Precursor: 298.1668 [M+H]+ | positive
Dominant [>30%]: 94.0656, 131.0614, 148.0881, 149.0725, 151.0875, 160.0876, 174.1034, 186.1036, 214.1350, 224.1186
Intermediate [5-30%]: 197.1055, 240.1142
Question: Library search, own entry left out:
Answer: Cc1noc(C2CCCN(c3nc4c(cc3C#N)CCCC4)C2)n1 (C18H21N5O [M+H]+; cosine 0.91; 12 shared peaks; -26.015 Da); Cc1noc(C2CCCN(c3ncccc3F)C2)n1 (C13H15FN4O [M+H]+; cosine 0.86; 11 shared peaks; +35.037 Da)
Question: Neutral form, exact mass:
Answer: 297.1590
Question: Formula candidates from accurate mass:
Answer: C16H19N5O (+1.9 ppm), C12H24FNO6 (+2.6 ppm), C14H24N3O2P (-3.7 ppm), C10H21F2N5O3 (-5.8 ppm), C13H25F2NO2S (+7.1 ppm); 20 CHNOPSFCl formulas within 10 ppm
Question: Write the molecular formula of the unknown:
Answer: C16H19N5O
Question: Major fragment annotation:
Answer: 214.1350 C13H16N3+, 186.1036 C11H12N3+, 174.1034 C10H12N3+, 151.0875 C8H11N2O+, 149.0725 C8H9N2O+
Question: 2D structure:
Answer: Cc1cc(C)c(C#N)c(N2CCCC(c3nc(C)no3)C2)n1
Question: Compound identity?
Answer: 4,6-dimethyl-2-[3-(3-methyl-1,2,4-oxadiazol-5-yl)piperidin-1-yl]pyridine-3-carbonitrile
Question: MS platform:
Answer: Bruker timsTOF Pro 2
Question: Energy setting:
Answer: 40 eV
Question: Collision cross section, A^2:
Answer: 167.5
